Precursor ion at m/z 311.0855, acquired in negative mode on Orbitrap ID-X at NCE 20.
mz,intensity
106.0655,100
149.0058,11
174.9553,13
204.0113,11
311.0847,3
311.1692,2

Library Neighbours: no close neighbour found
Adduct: [M-H]-
Formula: C17H16N2O2S
Precursor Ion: C17H15N2O2S-
Fragments: 204.0113 C10H6NO2S-; 149.0058 C8H5OS-; 106.0655 C7H8N-
Smiles: c1(C)ccccc1NC(=O)NCc1cc(-c2ccoc2)cs1
